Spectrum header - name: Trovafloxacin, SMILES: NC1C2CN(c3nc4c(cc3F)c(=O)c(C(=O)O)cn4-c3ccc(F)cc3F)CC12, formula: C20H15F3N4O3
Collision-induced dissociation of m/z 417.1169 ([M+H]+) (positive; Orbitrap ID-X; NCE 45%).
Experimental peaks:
strong (>30%): 348.059 [C16H9F3N3O3+]
medium (5-30%): 271.055 304.069 [C15H9F3N3O+] 330.048 [C16H7F3N3O2+] 417.118 [C20H16F3N4O3+]
weak (<5%): 252.056 [C14H7FN3O+] 302.055
